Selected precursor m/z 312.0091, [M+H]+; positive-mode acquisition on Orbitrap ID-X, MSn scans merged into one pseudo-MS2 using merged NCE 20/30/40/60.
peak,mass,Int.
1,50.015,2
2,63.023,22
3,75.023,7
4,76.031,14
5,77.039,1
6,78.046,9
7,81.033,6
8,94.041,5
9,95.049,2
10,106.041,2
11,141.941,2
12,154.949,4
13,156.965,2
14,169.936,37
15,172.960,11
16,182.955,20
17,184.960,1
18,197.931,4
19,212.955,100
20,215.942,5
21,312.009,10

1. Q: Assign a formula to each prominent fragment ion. 212.955 C8H6BrO2+, 169.936 C6H3BrO+, 76.031 C6H4+
2. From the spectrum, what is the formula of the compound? C10H10BrN5O2
3. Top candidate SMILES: COc1ccc(Br)cc1C(=O)Nc1nnn(C)n1
